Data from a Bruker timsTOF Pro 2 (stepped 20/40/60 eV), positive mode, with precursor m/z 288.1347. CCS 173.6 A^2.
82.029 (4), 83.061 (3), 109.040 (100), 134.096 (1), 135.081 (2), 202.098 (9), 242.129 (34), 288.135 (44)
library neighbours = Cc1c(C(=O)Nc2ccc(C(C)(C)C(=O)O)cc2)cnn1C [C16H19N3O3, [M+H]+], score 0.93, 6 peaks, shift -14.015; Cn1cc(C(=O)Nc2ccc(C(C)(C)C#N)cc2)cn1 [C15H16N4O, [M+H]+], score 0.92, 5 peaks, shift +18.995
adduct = [M+H]+
neutral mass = 287.1270
candidate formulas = C15H17N3O3 (+1.5 ppm), C10H20F3N3OS (-1.7 ppm), C10H18ClN7O (+4.5 ppm); 28 CHNOPSFCl formulas within 10 ppm
formula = C15H17N3O3
fragments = 242.129 C14H16N3O+; 202.098 C11H12N3O+; 109.040 C5H5N2O+
neutral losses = CH2O2 (formic acid (or H2O + CO)) to 242.129
smiles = Cn1cc(C(=O)Nc2ccc(C(C)(C)C(=O)O)cc2)cn1
